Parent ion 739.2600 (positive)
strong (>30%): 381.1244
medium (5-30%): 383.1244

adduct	[2M+Na]+
formula	C19H22N2O3S
precursor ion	C38H44N4NaO6S2+
fragments	381.1244 C19H22N2NaO3S+
instrument	Bruker timsTOF Pro 2
collision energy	60 eV
ccs	276.2
